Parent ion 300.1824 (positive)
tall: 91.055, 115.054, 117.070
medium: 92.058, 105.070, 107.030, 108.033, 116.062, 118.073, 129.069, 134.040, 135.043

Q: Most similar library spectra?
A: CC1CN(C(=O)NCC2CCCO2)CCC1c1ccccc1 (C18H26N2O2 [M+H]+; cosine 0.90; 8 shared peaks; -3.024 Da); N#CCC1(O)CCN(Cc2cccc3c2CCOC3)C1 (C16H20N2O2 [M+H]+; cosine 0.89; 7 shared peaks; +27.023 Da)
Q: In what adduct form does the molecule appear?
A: [M+H]+
Q: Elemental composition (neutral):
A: C16H21N5O
Q: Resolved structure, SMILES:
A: CC1CCC(c2ccccc2)N(C(=O)CCc2nn[nH]n2)C1
Q: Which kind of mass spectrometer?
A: Bruker timsTOF Pro 2
Q: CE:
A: 60 eV
Q: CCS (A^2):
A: 172.2
